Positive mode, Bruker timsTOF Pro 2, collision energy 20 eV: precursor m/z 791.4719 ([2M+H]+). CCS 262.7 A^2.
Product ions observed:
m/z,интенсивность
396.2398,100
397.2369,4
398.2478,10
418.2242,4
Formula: C22H29N5O2
Smiles: O=C(NCCc1nnc2n1CCCCC2)C1CCCN1C(=O)Cc1ccccc1
Name: 1-(2-phenylacetyl)-N-(2-{5H,6H,7H,8H,9H-[1,2,4]triazolo[4,3-a]azepin-3-yl}ethyl)pyrrolidine-2-carboxamide
